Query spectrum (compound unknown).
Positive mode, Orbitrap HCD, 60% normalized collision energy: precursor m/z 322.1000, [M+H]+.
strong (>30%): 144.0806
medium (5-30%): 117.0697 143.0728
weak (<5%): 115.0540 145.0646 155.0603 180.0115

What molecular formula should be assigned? C18H15N3OS
Which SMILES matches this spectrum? c1(CCNC(=O)c2nc3ccccc3s2)c[nH]c2ccccc12
